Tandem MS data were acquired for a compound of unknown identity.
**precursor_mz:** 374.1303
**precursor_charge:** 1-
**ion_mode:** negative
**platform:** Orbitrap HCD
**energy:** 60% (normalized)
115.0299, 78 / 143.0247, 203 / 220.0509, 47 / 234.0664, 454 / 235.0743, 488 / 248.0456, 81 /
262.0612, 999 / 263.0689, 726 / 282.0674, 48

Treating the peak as [M-H]- leaves a neutral of 374.1303 + 1.0073 = 375.1376 Da.
Of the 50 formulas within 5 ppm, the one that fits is C22H18FN3O2 (-1.9 ppm, RDBE 15).
Main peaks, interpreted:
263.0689 C15H9N3O2-, loss of C7H8F
262.0612 C15H8N3O2-, loss of C7H9F
248.0456 C14H6N3O2-, loss of C8H11F
234.0664 C14H8N3O-, loss of C8H9FO
143.0247 C8H3N2O-, loss of C14H14FNO
115.0299 C7H3N2-, loss of C15H14FNO2
Fragments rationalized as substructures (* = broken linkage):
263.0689 *Oc1ccc2c(Nc3cc(O)c(C)cc3*)ncnc2c1
262.0612 *Oc1ccc2c(Nc3cc(O)c(C)cc3*)ncnc2c1
143.0247 *Oc1ccc2c(*)ncnc2c1
These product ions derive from c1(OCc2ccccc2)ccc2c(Nc3cc(O)c(C)cc3F)ncnc2c1, molecular formula C22H18FN3O2.
